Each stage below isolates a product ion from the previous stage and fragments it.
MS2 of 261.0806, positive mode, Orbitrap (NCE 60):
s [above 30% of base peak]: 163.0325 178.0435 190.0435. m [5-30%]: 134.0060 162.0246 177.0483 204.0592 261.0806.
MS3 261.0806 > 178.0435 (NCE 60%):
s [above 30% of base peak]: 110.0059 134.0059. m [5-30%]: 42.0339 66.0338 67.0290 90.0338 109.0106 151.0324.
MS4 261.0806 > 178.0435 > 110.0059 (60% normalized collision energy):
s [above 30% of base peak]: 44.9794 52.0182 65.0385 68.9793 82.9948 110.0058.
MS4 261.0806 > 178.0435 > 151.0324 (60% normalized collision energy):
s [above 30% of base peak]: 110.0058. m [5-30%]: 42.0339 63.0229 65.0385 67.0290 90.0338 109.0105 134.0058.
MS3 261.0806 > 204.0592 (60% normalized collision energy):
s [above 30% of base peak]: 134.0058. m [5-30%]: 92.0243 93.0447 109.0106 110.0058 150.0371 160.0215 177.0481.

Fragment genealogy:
C12H13N4OS+ -(C4H5NO)-> C8H8N3S+ -(CHN)-> C7H7N2S+
C12H13N4OS+ -(C2H3NO)-> C10H10N3S+
Adduct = [M+H]+
Formula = C12H12N4OS
Smiles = c1c(-c2cccs2)ncnc1N1CCNC(=O)C1
